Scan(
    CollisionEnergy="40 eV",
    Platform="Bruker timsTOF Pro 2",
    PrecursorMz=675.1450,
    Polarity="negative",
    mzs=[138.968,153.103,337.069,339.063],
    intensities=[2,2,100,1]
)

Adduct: [2M-H]-
Neutral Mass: 338.0759
Formula: C15H18N2O3S2
Precursor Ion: C30H35N4O6S4-
Smiles: c1cc2sc(C(=O)N3CCN(CCCC(=O)O)CC3)cc2s1
